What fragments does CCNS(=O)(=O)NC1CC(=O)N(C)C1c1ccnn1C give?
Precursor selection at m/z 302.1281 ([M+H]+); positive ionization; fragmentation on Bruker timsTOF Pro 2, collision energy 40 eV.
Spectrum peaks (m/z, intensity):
strong (>30%): 83.0611 [C4H7N2+] 95.0610 [C5H7N2+] 111.0558 [C5H7N2O+] 113.0715 [C5H9N2O+] 124.0875 [C6H10N3+] 134.0718 [C7H8N3+] 136.0874 [C7H10N3+] 138.1031 [C7H12N3+] 164.0822 [C8H10N3O+]
medium (5-30%): 119.0610 [C7H7N2+] 120.0630 121.0710
CCS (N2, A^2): 169.1
